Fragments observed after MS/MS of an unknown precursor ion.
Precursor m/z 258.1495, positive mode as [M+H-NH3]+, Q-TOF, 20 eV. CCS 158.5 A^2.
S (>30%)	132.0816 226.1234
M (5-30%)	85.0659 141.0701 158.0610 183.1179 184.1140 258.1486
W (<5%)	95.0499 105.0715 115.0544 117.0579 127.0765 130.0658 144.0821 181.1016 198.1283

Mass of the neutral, [M+H-NH3]+ basis: 258.1495 + 16.0193 = 274.1688 Da
Formula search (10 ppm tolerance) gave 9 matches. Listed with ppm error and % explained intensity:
C9H22N8S -0.1 ppm, 52%
C13H23FN2O3 -1.8 ppm, 40%
C16H22N2O2 +2.4 ppm, 100%
C9H19FN8O +8.0 ppm, 97%
Assigning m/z 127.0765 as C7H11O2+ works for C16H22N2O2; the same peak has no subformula in C9H19FN8O.
Fragment-based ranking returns C16H22N2O2; error = +2.4 ppm, RDBE = 7.
Main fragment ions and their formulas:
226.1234 C15H16NO+, loss of methanol (CH4O)
184.1140 C13H14N+, loss of C3H6O2
158.0610 C10H8NO+, loss of C6H12O
132.0816 C9H10N+, loss of C7H10O2
127.0765 C7H11O2+, loss of C9H9N
95.0499 C6H7O+, loss of C10H13NO
85.0659 C5H9O+, loss of C11H11NO
The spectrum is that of N-[(1R,2R)-1-amino-2,3-dihydro-1H-inden-2-yl]-2-(1-methoxycyclobutyl)acetamide, C16H22N2O2, SMILES COC1(CC(=O)NC2Cc3ccccc3C2N)CCC1.
